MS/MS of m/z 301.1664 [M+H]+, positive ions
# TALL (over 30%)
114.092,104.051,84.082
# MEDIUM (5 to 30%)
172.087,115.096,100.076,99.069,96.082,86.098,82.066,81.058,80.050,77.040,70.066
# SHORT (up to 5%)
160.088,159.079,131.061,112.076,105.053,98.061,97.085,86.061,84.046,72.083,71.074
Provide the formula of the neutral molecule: C16H20N4O2. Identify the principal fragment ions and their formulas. 172.087 C10H10N3+, 114.092 C6H12NO+, 96.082 C6H10N+, 84.082 C5H10N+, 77.040 C6H5+. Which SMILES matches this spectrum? CC1CN(C(=O)Cn2nc(C)nc2-c2ccccc2)CCO1. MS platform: Bruker timsTOF Pro 2. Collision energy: 60 eV. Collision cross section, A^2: 177.1.
